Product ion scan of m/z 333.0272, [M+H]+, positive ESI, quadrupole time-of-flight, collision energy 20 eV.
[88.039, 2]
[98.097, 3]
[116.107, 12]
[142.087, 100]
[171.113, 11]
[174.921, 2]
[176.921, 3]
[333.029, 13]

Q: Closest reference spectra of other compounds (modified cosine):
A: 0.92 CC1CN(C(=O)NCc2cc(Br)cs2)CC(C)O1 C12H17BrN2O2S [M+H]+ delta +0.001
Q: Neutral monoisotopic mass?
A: 332.0194
Q: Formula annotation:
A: C12H17BrN2O2S
Q: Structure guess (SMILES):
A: O=C(NCc1sccc1Br)N1CCCC(CO)C1
